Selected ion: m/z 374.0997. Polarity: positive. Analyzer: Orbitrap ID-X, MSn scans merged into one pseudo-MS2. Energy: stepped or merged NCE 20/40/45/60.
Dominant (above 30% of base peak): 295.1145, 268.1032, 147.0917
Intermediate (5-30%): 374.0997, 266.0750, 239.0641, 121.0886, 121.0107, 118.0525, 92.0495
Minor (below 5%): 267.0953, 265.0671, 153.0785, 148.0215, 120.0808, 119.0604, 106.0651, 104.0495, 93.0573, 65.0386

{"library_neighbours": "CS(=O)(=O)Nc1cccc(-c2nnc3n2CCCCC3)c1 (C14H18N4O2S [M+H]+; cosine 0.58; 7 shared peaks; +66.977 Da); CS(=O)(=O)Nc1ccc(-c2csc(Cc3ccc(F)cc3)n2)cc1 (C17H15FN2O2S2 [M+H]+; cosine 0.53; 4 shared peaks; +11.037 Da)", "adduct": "[M+H]+", "formula": "C18H19N3O2S2", "rdbe": "11", "smiles": "CCCc1cc(-c2nc(-c3ccc(NS(C)(=O)=O)cc3)cs2)ccn1"}
